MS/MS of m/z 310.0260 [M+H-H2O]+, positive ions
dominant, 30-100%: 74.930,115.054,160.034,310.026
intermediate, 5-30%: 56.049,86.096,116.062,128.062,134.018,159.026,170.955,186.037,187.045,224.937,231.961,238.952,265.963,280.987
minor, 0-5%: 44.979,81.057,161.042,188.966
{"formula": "C14H18BrNOS", "fragments": "280.987 C12H12BrNS+, 265.963 C11H9BrNS+, 238.952 C10H8BrS+, 224.937 C9H6BrS+, 160.034 C10H8S+, 159.026 C10H7S+, 134.018 C8H6S+, 86.096 C5H12N+", "smiles": "CCN(CC)CC(O)c1cc2cc(Br)ccc2s1", "name": "1-(5-bromo-1-benzothien-2-yl)-2-(diethylamino)ethanol", "instrument": "Orbitrap ID-X, MSn scans merged into one pseudo-MS2", "collision_energy": "merged NCE 20/40/45/60"}
